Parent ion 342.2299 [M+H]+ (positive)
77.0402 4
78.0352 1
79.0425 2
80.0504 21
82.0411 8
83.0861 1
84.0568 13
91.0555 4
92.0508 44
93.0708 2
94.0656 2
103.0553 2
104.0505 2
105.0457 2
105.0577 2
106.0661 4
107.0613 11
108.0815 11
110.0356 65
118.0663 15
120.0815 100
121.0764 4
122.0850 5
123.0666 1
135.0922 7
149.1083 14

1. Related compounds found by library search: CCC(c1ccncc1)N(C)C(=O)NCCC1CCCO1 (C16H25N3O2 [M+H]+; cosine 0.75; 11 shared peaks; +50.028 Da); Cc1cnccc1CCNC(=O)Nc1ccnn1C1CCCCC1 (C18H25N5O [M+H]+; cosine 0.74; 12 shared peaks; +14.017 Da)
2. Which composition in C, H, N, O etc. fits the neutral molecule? C19H27N5O
3. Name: 3-(1-cyclohexyl-1H-pyrazol-5-yl)-1-methyl-1-[1-(pyridin-4-yl)propyl]urea
4. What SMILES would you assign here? CCC(c1ccncc1)N(C)C(=O)Nc1ccnn1C1CCCCC1
5. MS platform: Bruker timsTOF Pro 2
6. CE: 60 eV
7. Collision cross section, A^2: 181.8
